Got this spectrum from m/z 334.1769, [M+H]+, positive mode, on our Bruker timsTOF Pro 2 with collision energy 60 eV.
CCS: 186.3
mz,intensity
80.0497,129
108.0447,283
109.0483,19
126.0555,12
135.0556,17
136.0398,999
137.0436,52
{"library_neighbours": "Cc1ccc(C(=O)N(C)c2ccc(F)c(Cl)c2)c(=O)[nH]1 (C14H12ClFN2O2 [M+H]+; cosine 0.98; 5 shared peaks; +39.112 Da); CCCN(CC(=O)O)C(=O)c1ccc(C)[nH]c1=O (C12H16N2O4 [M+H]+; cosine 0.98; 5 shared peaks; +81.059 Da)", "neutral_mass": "333.1689", "formula": "C17H23N3O4", "name": "2-[(cyclopropylmethyl)[3-(6-methyl-2-oxo-1,2-dihydropyridine-3-amido)cyclobutyl]amino]acetic acid", "smiles": "Cc1ccc(C(=O)NC2CC(N(CC(=O)O)CC3CC3)C2)c(=O)[nH]1"}
